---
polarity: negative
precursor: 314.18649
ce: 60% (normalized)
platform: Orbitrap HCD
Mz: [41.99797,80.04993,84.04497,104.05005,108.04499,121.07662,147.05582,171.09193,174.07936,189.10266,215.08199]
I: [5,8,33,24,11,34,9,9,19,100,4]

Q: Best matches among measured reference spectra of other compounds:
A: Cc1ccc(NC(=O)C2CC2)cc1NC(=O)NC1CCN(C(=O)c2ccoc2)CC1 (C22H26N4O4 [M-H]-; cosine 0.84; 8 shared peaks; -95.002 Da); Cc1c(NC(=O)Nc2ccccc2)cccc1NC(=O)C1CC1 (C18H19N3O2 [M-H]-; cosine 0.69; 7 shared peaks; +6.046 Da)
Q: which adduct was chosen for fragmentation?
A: [M-H]-
Q: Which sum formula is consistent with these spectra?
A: C18H25N3O2
Q: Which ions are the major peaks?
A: 189.10266 C11H13N2O-; 174.07936 C10H10N2O-; 121.07662 C7H9N2-; 104.05005 C7H6N-; 84.04497 C4H6NO-
Q: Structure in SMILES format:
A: Cc1ccc(NC(=O)NC2CCCCC2)cc1NC(=O)C1CC1
Q: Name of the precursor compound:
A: N-(5-{[(cyclohexylamino)carbonyl]amino}-2-methylphenyl)cyclopropanecarboxamide
